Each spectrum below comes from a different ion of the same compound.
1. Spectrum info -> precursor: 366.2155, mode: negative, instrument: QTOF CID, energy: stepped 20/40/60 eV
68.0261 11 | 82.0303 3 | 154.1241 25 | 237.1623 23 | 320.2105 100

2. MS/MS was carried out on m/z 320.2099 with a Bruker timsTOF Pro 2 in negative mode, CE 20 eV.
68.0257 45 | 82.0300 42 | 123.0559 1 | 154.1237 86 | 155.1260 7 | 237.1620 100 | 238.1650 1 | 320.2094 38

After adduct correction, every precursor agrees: 321.2173 from 366.2155 as [M+HCOO]-, 321.2172 from 320.2099 as [M-H]-.
{"formula": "C16H27N5O2", "fragments": "from the [M+HCOO]- precursor, 320.2105 C16H26N5O2-, 237.1623 C13H21N2O2-, 154.1241 C9H16NO-, 82.0303 C4H4NO-, 68.0261 C2H2N3-", "smiles": "CC1CCC(NC(=O)CN2CCC(O)(Cn3ccnn3)C2)CC1"}
